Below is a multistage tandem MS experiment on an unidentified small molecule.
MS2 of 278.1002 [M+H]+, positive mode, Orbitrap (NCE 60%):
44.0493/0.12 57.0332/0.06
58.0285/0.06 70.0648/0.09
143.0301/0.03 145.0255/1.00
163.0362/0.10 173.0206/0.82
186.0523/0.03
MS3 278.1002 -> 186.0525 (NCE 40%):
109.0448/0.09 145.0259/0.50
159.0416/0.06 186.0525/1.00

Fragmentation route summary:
C12H15F3NO3+ -(C3H8O3)-> C9H7F3N+
FORMULA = C12H14F3NO3
SMILES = CN(CC(O)CO)C(=O)c1ccc(C(F)F)c(F)c1
